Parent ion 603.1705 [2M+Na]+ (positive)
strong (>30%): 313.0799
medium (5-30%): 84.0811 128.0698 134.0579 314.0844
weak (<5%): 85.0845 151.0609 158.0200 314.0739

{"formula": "C14H14N2O5", "fragments": "313.0799 C14H14N2NaO5+, 134.0579 C6H9NNaO+, 128.0698 C6H10NO2+", "smiles": "O=C(O)C1CCCN(C(=O)c2cc(-c3ccco3)on2)C1", "instrument": "Bruker timsTOF Pro 2", "collision_energy": "60 eV", "ccs": "238.7"}
